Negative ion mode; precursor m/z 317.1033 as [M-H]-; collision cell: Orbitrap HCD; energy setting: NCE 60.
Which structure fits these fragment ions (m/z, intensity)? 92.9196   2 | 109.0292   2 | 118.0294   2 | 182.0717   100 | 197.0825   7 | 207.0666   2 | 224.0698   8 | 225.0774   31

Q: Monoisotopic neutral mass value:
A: 318.1117
Q: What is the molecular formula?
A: C18H14N4O2
Q: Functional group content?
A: phenol; aniline nitrogen; benzene ring; pyrimidine
Q: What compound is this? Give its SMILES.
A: Nc1cccc(-c2cc3c(Oc4cccc(O)c4)ncnc3[nH]2)c1
